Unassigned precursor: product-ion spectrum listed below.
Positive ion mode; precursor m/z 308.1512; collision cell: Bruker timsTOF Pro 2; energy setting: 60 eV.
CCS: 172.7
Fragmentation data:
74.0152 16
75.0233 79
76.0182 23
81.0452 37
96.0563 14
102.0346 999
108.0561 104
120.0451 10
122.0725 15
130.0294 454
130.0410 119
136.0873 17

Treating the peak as [M+H]+ leaves a neutral of 308.1512 - 1.0073 = 307.1439 Da.
Taking C17H17N5O from the 25 candidates at 10 ppm (+2.0 ppm error, RDBE 12).
Assign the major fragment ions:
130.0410 C7H4N3+, loss of C10H14N2O
130.0294 C8H4NO+, loss of C9H14N4
108.0561 C5H6N3+, loss of C12H12N2O
102.0346 C7H4N+, loss of C10H14N4O
75.0233 C6H3+, loss of C11H15N5O
The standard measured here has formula C17H17N5O and structure N#Cc1ccc(C(=O)N2CCCN(c3cccnn3)CC2)cc1.
